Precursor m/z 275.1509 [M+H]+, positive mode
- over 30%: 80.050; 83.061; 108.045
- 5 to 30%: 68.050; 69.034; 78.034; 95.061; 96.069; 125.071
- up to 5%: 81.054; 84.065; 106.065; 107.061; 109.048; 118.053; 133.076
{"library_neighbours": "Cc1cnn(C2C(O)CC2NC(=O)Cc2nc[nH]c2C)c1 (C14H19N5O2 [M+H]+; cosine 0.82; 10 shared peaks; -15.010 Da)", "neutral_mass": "274.1430", "formula": "C14H18N4O2", "precursor_ion": "C14H19N4O2+", "smiles": "C1(NC(=O)c2[nH]ccc2C)CC(O)C1n1cc(C)cn1", "instrument": "Bruker timsTOF Pro 2", "collision_energy": "60 eV", "ccs": "163.3"}
